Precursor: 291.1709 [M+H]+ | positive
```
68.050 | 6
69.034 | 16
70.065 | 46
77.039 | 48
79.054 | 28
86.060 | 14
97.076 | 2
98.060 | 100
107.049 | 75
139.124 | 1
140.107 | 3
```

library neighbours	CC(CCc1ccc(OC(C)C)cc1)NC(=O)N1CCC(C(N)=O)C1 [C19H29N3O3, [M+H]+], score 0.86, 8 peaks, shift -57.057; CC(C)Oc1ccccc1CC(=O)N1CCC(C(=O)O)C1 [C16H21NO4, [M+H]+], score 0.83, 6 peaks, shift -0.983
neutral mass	290.1630
candidate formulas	C16H22N2O3 (+2.0 ppm), C14H27O4P (-3.7 ppm), C11H23ClN6O (+5.0 ppm), C16H22F4 (-7.4 ppm); 14 CHNOPSFCl formulas within 10 ppm
formula	C16H22N2O3
fragments	107.049 C7H7O+; 98.060 C5H8NO+; 86.060 C4H8NO+; 79.054 C6H7+; 77.039 C6H5+; 70.065 C4H8N+; 69.034 C4H5O+; 68.050 C4H6N+
diagnostic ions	77.039 = phenyl, 70.065 = pyrrolinium (proline/pyrrolidine immonium)
smiles	CC(CCN1CCCC1=O)NC(=O)Cc1ccccc1O
instrument	Bruker timsTOF Pro 2
collision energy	60 eV
ccs	167.3
